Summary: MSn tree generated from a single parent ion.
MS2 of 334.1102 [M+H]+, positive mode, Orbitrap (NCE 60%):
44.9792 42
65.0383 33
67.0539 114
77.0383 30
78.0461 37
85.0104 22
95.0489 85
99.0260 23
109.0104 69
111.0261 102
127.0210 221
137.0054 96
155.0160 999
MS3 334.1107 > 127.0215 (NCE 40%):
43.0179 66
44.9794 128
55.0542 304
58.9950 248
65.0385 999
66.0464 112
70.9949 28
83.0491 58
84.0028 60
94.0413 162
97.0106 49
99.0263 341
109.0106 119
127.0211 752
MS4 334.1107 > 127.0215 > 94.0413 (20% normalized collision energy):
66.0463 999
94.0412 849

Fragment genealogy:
C17H20NO4S+ -(C11H13NO3)-> C6H7OS+ -(HS)-> C6H6O+
- What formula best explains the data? C17H19NO4S
- Deduced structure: c1cccc2c1OCC(CN(C)Cc1cc(C(=O)O)sc1C)O2
